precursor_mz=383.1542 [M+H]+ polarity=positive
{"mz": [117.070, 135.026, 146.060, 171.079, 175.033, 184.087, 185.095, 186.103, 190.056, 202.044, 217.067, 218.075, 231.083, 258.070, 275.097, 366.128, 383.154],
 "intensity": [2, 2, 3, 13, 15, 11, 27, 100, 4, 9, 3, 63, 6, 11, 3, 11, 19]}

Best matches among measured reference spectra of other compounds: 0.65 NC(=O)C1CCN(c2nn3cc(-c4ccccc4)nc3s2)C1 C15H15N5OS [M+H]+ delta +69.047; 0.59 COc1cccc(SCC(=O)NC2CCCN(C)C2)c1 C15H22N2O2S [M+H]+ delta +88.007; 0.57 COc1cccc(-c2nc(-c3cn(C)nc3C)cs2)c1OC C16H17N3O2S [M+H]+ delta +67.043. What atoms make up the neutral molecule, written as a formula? C20H22N4O2S. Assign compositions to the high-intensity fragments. 258.070 C13H12N3OS+, 218.075 C11H12N3S+, 186.103 C11H12N3+. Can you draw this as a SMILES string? CCc1ccccc1-n1c(COc2ccccc2C)nnc1SCC(N)=O. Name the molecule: A2ti-1. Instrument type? Orbitrap ID-X. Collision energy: stepped or merged NCE 20/30/60.
